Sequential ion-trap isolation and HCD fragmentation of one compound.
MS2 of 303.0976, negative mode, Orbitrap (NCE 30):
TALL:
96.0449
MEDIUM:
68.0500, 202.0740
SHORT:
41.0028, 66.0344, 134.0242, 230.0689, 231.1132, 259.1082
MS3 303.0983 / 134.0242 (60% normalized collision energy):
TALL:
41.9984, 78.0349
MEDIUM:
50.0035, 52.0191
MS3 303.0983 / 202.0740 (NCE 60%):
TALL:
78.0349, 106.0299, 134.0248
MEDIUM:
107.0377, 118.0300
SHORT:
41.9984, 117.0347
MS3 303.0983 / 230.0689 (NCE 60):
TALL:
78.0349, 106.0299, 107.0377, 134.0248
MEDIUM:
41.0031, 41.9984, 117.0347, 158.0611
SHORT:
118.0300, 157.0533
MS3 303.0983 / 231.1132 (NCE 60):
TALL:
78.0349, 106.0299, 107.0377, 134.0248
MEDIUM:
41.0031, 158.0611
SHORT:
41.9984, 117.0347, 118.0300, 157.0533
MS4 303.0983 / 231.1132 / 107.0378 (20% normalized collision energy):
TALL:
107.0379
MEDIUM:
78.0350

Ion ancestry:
C15H15N2O5-, minus C8H11NO3 gives C7H4NO2-
C15H15N2O5-, minus C4H5O3 gives C11H10N2O2-
C15H15N2O5-, minus C3H5O2 gives C12H10N2O3-
C15H15N2O5-, minus C2O3 gives C13H15N2O2-, minus C7H10NO gives C6H5NO-
{"adduct": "[M-H]-", "formula": "C15H16N2O5", "smiles": "CCOc1ccc(NC(=O)CCc2ocnc2C(=O)O)cc1"}
